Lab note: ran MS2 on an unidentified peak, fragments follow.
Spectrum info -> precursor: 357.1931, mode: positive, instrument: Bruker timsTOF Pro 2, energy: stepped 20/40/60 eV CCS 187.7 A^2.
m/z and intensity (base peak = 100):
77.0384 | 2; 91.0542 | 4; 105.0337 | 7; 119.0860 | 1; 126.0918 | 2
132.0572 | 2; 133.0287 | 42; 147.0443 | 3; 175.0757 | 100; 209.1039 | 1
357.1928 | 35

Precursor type [M+H]+; M(neutral) = 357.1931 - 1.0073 = 356.1858 Da.
Considering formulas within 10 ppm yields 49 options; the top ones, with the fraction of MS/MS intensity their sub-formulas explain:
C16H25FN4O4 -0.4 ppm, 100%
C12H24N10OS +0.8 ppm, 100%
C17H29N2O4P -1.9 ppm, 100%
C19H24N4O3 +2.8 ppm, 100%
C14H25ClN8O +5.2 ppm, 100%
Equal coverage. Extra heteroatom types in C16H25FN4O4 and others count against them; C19H24N4O3 stands (+2.8 ppm, RDBE 10).
Fragments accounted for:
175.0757 C11H11O2+, loss of C8H14N4O
147.0443 C9H7O2+, loss of C10H18N4O
133.0287 C8H5O2+, loss of C11H20N4O
105.0337 C7H5O+, loss of C12H20N4O2; benzoyl
91.0542 C7H7+, loss of C12H18N4O3
It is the C19H24N4O3 compound drawn as O=C(c1cccc2c1OCC2(C)C)N1CC(OC)C(c2cn(C)nn2)C1.
